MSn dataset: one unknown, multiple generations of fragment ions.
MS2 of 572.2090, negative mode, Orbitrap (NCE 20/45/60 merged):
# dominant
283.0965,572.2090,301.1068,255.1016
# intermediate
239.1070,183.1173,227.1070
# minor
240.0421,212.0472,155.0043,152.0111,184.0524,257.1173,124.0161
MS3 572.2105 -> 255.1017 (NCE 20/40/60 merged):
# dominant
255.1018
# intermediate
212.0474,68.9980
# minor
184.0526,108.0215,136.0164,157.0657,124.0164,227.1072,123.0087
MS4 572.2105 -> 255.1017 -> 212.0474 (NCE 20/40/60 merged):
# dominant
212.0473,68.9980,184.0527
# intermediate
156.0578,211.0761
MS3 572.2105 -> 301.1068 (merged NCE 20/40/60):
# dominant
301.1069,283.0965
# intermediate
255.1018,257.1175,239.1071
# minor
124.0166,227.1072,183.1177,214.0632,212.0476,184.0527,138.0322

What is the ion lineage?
C33H34NO6S- -(C17H19NO3S)-> C16H15O3- -(C3H7)-> C13H8O3-
Which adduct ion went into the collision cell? [M-H]-
So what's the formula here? C33H35NO6S
What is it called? TW-37
Identify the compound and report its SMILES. CC(C)c1ccccc1Cc1cc(C(=O)Nc2ccc(S(=O)(=O)c3ccccc3C(C)(C)C)cc2)c(O)c(O)c1O
